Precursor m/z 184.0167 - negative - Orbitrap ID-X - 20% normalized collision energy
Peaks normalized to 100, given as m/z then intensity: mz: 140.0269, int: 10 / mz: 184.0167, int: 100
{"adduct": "[M-H]-", "formula": "C8H8ClNO2", "fragments": "140.0269 C7H7ClN-", "groups": "carboxylic acid; aniline nitrogen; benzene ring; aryl chloride", "smiles": "O=C(O)CNc1ccccc1Cl"}
